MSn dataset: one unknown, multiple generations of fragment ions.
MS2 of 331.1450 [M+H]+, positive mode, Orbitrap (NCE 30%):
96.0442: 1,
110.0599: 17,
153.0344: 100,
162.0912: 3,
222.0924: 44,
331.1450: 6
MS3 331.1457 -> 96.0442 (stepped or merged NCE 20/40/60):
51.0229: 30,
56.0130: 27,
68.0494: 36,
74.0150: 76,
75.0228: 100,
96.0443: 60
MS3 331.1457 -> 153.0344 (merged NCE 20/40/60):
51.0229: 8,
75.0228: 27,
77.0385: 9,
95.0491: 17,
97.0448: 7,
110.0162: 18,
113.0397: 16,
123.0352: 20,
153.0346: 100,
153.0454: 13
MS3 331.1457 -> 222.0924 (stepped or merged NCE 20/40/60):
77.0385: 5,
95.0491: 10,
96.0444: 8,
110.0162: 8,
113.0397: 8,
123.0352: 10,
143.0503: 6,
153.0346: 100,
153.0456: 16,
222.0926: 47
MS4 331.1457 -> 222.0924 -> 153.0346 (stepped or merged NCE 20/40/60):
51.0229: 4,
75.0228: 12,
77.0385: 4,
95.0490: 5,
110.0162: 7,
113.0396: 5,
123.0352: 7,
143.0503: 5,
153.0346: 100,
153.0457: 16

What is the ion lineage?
C18H20FN2O3+ -(C13H14FNO2)-> C5H6NO+
C18H20FN2O3+ -(C10H14N2O)-> C8H6FO2+
C18H20FN2O3+ -(C6H7NO)-> C12H13FNO2+ -(C4H7N)-> C8H6FO2+
What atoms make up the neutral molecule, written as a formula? C18H19FN2O3
Candidate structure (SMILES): COc1ccc(C(=O)N2CCC(Oc3ccc(C)cn3)C2)cc1F
